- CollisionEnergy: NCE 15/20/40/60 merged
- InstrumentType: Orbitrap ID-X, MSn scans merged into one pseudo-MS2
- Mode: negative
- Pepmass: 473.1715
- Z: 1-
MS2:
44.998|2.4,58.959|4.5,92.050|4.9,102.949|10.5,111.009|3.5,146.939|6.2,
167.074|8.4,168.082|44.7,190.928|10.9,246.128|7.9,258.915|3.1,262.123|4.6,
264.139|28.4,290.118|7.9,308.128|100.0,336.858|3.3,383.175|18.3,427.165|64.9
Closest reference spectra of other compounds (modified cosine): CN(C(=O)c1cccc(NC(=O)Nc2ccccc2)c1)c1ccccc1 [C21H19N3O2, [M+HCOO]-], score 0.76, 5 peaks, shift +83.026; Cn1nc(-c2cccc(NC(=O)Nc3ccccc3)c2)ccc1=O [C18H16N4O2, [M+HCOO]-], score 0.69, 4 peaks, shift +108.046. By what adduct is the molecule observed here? [M+HCOO]-. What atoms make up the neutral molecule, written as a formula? C26H24N2O4. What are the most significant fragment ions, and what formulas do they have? 427.165 C26H23N2O4-; 383.175 C25H23N2O2-; 308.128 C19H18NO3-; 290.118 C19H16NO2-; 264.139 C18H18NO-; 246.128 C18H16N-; 168.082 C12H10N-; 167.074 C12H9N-. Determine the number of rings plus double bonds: 16. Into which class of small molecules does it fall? Organooxygen compounds / Carbonyl compounds. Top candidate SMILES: O=C(Nc1ccccc1)Nc1ccc(-c2ccc(C(=O)C3CCCC3C(=O)O)cc2)cc1.
